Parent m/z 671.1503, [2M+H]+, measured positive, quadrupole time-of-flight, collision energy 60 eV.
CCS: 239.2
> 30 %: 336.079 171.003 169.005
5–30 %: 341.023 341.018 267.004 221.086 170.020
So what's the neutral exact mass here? 335.0724
Proposed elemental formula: C17H15ClFNO3
Candidate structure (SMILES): c1cc(F)cc2c1N(C(=O)c1ccc(OC)c(Cl)c1)CC(C)O2
